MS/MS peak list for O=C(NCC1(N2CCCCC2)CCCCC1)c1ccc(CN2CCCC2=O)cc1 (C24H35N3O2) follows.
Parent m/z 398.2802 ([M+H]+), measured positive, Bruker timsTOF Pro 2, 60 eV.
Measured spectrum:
big peaks, 30-100% | 202.0869 [C12H12NO2+]
mid-size peaks, 5-30% | 174.0925 [C11H12NO+], 86.0978 [C5H12N+], 134.0610 [C8H8NO+], 106.0665 [C7H8N+], 95.0868 [C7H11+], 89.0398 [C7H5+], 91.0552 [C7H7+], 98.0612 [C5H8NO+]
small peaks, 0-5% | 105.0345 [C7H5O+], 132.0810 [C9H10N+], 146.0972 [C10H12N+]
CCS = 209.4
